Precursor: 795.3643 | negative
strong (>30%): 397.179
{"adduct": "[2M-H]-", "formula": "C23H22N6O", "instrument": "Bruker timsTOF Pro 2", "collision_energy": "stepped 20/40/60 eV", "ccs": "284.4"}
